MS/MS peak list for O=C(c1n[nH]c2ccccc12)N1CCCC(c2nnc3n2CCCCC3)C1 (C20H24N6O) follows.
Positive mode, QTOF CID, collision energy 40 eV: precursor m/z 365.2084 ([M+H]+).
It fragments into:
abundant [above 30% of base peak]: [221.1764 [C12H21N4+]]
less abundant [5-30%]: [145.0399 [C8H5N2O+]	192.1497 [C11H18N3+]	365.2082 [C20H25N6O+]	204.1498 [C12H18N3+]	164.1184 [C9H14N3+]	247.1555 [C13H19N4O+]]
low abundance [below 5%]: [152.1185 [C8H14N3+]]
